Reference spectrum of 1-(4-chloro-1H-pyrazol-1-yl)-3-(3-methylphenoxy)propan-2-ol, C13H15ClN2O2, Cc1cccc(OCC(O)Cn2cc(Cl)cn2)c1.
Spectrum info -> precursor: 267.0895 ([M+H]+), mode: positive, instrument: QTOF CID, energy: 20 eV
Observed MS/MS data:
[[159.033, 1.00] [267.090, 0.10] [147.082, 0.06] [103.007, 0.04] [119.086, 0.03]]
